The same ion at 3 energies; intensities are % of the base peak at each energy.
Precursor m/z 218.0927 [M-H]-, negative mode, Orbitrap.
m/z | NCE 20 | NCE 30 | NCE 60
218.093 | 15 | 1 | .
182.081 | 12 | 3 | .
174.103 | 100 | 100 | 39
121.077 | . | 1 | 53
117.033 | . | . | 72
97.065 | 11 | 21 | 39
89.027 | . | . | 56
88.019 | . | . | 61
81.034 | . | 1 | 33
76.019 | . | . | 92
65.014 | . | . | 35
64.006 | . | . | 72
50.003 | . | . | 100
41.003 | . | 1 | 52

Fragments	174.103 C10H12N3-, 117.033 C6H3N3-
Formula	C11H13N3O2
Smiles	CCC(C)n1ncc2cc(C(=O)O)cnc21
